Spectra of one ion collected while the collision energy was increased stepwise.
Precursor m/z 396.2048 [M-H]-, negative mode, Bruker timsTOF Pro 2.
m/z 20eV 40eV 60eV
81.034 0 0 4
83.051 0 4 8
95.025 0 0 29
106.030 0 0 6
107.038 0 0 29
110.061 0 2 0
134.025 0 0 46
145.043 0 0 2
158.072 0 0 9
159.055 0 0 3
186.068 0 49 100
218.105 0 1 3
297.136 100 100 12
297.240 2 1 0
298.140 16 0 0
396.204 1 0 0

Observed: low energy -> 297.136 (C16H17N4O2-) base peak; high energy -> 186.068 (C10H8N3O-) base peak.
Formula	C21H27N5O3
Smiles	CC(C)CNC(=O)N1CCCC(C(=O)Nc2ccc(Oc3ncccn3)cc2)C1
